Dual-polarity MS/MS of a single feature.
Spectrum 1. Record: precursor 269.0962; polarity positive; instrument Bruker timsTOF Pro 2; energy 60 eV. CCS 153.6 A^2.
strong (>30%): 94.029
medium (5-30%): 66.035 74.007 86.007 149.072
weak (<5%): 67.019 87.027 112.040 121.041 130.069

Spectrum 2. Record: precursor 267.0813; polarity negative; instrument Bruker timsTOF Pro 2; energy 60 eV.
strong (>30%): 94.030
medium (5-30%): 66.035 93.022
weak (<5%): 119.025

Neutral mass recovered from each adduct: 268.0889 from 269.0962 as [M+H]+, 268.0886 from 267.0813 as [M-H]-.
FORMULA: C12H16N2O3S
FRAGMENTS: from the [M+H]+ precursor, 149.072 C8H9N2O+, 94.029 C5H4NO+, 86.007 C3H4NS+, 74.007 C2H4NS+, 66.035 C4H4N+
SMILES: CC1CN(C(=O)c2ncccc2O)CCS(=O)C1
NAME: 4-(3-hydroxypyridine-2-carbonyl)-6-methyl-1lambda4,4-thiazepan-1-one
